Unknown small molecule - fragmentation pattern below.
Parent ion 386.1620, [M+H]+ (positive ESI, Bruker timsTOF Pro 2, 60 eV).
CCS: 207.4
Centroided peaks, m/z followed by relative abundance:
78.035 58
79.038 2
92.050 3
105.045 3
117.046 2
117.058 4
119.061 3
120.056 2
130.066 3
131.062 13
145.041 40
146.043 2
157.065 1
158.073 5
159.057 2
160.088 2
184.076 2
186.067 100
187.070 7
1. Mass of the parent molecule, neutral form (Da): 385.1539
2. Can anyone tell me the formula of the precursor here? C22H20N5O2+
3. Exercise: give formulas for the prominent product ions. 186.067 C10H8N3O+, 158.073 C9H8N3+, 92.050 C6H6N+, 78.035 C5H4N+
4. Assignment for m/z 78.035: C5H4N+
5. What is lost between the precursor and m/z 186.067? C12H12N2O
6. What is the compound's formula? C22H19N5O2
7. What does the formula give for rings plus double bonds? 16
8. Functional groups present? amide, benzene ring, pyridine, pyrazole
9. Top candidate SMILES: Cc1ccc(Oc2ccc(NC(=O)c3cnn(-c4ccccn4)c3C)cc2)nc1
